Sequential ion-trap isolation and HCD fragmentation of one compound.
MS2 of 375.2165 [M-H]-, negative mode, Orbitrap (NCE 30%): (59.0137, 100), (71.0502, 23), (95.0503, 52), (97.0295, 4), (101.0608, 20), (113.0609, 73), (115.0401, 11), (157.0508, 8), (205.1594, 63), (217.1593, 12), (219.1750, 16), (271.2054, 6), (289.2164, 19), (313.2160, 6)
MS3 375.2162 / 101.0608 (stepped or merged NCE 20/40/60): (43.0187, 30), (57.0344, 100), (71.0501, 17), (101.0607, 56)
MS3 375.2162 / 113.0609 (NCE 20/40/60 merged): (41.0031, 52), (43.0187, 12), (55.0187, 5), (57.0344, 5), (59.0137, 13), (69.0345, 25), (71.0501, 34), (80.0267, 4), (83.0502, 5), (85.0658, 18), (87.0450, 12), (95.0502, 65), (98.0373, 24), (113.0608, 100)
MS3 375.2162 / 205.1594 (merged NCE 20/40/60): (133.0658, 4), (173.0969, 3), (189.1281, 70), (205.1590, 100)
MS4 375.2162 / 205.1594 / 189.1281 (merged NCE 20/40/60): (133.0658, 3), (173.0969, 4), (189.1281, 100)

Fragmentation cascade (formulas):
C22H31O5-, minus C17H22O3 gives C5H9O2-
C22H31O5-, minus C16H22O3 gives C6H9O2-
C22H31O5-, minus C8H10O4 gives C14H21O-, minus CH4 gives C13H17O-
{"formula": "C22H32O5", "smiles": "CC(=O)OCC(=CC(=O)O)CCC1C(C)=CC(=O)C2C(C)(C)CCCC12C", "name": "16-Acetoxy-6-oxo-7,13-labdadien-15-oic acid", "reported_from": "Acritopappus confertus"}
